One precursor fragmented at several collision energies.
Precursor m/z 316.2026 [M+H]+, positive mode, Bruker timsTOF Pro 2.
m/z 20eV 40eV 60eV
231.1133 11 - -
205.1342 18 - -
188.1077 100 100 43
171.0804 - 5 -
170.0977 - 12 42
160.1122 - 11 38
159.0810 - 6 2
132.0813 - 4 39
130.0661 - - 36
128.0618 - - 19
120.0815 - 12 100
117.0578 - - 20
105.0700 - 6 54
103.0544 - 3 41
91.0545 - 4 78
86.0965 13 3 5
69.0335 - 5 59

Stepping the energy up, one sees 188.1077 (C12H14NO+) lose its lead to 120.0815 (C8H10N+).
- Major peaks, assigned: 231.1133 C13H15N2O2+; 205.1342 C12H17N2O+; 188.1077 C12H14NO+; 170.0977 C12H12N+; 160.1122 C11H14N+; 132.0813 C9H10N+; 130.0661 C9H8N+; 128.0618 C10H8+
- What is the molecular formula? C18H25N3O2
- Structure, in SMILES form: O=C(NCC1CCC1)NC(CN1CCCC1=O)c1ccccc1
- So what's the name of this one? 3-(cyclobutylmethyl)-1-[2-(2-oxopyrrolidin-1-yl)-1-phenylethyl]urea
